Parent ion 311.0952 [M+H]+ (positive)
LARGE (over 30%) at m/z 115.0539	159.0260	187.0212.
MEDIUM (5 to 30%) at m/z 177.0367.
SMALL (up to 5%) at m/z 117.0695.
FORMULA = C16H14N4OS
PRECURSOR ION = C16H15N4OS+
FRAGMENTS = 187.0212 C11H7OS+; 159.0260 C10H7S+
GROUPS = amide; benzene ring; thiophene
SMILES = O=C(c1ccc(-c2ccsc2)cc1)N1CC(n2nccn2)C1
INSTRUMENT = Orbitrap ID-X
COLLISION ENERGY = 60% (normalized)
